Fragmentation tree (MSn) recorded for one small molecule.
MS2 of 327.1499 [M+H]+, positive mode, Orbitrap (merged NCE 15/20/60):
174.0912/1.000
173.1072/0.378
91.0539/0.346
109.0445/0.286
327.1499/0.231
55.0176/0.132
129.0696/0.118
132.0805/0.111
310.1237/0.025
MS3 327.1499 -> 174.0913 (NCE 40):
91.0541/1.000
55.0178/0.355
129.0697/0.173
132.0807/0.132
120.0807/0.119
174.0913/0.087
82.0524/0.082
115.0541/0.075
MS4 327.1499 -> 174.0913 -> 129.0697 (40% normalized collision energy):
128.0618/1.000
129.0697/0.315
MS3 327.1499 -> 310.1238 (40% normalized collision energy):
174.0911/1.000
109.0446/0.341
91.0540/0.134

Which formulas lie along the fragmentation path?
C19H20FN2O2+ -(C8H8FNO)-> C11H12NO+ -(CH3NO)-> C10H9+
C19H20FN2O2+ -(H3N)-> C19H17FNO2+
Give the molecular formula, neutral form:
C19H19FN2O2
Give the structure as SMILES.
O=C(Cc1cccc(F)c1)NC1CCC(=O)NC1c1ccccc1
Q: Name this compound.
rac-2-(3-fluorophenyl)-N-[(2R,3S)-6-oxo-2-phenylpiperidin-3-yl]acetamide
